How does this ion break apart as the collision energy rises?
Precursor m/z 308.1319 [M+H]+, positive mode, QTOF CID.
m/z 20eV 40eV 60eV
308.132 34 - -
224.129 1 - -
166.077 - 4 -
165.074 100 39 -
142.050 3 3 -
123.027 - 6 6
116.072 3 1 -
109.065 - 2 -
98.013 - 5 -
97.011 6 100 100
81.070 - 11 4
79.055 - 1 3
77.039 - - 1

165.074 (C10H13S+) rules the low-energy spectrum, and 97.011 (C5H5S+) rules the high-energy one.
1. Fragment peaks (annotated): 165.074 C10H13S+, 97.011 C5H5S+, 81.070 C6H9+
2. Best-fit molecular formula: C16H21NO3S
3. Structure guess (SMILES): O=C(O)C1CCN(C(=O)C2(c3cccs3)CCCCC2)C1
